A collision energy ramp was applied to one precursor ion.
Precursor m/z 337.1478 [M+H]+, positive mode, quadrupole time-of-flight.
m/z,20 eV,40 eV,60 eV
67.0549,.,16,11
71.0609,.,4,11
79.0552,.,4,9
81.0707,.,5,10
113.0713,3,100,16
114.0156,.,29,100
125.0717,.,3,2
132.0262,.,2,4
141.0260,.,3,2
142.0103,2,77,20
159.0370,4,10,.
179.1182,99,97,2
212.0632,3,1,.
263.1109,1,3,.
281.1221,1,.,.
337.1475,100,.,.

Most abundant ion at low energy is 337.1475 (C16H19F2N4O2+); at high energy it is 114.0156 (C5H2F2N+).
fragments	179.1182 C10H15N2O+; 159.0370 C6H5F2N2O+; 142.0103 C6H2F2NO+; 114.0156 C5H2F2N+; 113.0713 C5H9N2O+; 71.0609 C3H7N2+; 67.0549 C5H7+
formula	C16H18F2N4O2
smiles	CCc1nnc(CC2CCC(NC(=O)c3ncc(F)cc3F)C2)o1
